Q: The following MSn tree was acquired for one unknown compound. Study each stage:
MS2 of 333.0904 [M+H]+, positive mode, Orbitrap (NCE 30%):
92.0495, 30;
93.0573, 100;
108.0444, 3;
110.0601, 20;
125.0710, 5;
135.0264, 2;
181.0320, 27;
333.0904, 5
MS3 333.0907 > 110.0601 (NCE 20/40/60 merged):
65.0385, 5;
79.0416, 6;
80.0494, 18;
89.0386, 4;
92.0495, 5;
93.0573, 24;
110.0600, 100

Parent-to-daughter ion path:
C16H17N2O4S+ -(C10H9NO3S)-> C6H8NO+
{"formula": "C16H16N2O4S", "smiles": "O=C(NOCc1cccnc1)C1CCS(=O)(=O)c2ccccc21"}
